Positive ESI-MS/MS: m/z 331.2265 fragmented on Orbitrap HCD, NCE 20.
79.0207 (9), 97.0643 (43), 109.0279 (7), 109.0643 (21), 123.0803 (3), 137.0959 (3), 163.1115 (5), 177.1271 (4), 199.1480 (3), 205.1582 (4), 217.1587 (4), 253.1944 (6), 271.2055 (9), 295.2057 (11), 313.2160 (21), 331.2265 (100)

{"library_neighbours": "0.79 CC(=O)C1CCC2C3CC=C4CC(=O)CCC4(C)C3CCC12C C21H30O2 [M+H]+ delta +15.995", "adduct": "[M+H]+", "formula": "C21H30O3", "precursor_ion": "C21H31O3+", "class": "Steroids and steroid derivatives / Pregnane steroids", "np_class": "Terpenoids; Steroids", "smiles": "CC(=O)C1(O)CCC2C3CCC4=CC(=O)CCC4(C)C3CCC21C", "name": "hydroxyprogesterone", "main_family": "Hominidae"}
